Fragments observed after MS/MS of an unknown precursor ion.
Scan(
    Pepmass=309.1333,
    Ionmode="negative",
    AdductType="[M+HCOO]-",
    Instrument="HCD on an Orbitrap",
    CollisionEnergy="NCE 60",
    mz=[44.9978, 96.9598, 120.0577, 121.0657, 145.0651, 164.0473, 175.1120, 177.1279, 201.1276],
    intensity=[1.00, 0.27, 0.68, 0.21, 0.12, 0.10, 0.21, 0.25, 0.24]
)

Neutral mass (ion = [M+HCOO]-): 309.1333 - 44.9982 = 264.1351 Da.
Neutral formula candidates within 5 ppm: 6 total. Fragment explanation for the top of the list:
C16H21FS +1.1 ppm, 88%
C8H17FN6O3 +1.8 ppm, 91%
C15H20O4 -4.0 ppm, 91%
Tied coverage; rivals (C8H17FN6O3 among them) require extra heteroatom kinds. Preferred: C15H20O4, -4.0 ppm, RDBE 6.
Peak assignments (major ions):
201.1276 C14H17O-, loss of C2H4O5
177.1279 C12H17O-, loss of C4H4O5
175.1120 C12H15O-, loss of C4H6O5
145.0651 C10H9O-, loss of C6H12O5
121.0657 C8H9O-, loss of C8H12O5
120.0577 C8H8O-, loss of C8H13O5
44.9978 CHO2-, loss of C15H20O4
Thus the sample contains Blennin B (C15H20O4), drawn as CC1=C2CC(C)(C)CC2C(O)C2=C(C1)C(=O)OC2O.
Taxonomic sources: Lactarius blennius
